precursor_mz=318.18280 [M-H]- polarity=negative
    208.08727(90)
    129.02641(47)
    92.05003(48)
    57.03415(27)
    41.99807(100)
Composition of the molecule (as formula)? C17H25N3O3. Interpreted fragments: 92.05003 C6H6N-, 57.03415 C3H5O-, 41.99807 CNO-. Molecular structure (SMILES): C1CN(C(=O)Nc2cccc(C(=O)NCCC)c2)CC(C)CO1. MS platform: Orbitrap ID-X. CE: 60% (normalized).
